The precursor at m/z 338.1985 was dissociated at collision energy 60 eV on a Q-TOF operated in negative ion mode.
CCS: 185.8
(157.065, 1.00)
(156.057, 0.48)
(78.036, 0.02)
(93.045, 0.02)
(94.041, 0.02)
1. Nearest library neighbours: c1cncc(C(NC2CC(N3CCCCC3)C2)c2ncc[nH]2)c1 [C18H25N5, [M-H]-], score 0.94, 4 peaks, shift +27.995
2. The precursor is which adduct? [M-H]-
3. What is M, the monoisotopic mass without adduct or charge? 339.2059
4. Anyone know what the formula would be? C19H25N5O
5. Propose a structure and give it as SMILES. [nH]1ccnc1C(NC1CCC(C(=O)N2CCCC2)C1)c1cccnc1
